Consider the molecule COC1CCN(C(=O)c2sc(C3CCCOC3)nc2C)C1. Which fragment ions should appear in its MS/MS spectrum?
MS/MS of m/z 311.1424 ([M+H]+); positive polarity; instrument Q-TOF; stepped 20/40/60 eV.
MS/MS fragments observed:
[70.065,2] "C4H8N+"|[70.995,4]|[71.050,3] "C4H7O+"|[94.065,2]|[100.040,5] "C4H6NO2+"|[102.092,7] "C5H12NO+"|[111.027,4]|[112.022,10] "C5H6NS+"|[120.081,2]|[140.017,10] "C6H6NOS+"|[152.017,2] "C7H6NOS+"|[152.053,2] "C8H10NS+"|[164.053,5] "C9H10NS+"|[166.032,2] "C8H8NOS+"|[182.064,5] "C9H12NOS+"|[192.048,5] "C10H10NOS+"|[210.059,19] "C10H12NO2S+"|[241.101,5] "C11H17N2O2S+"|[293.133,4] "C15H21N2O2S+"|[311.143,100] "C15H23N2O3S+"
CCS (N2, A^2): 175.4
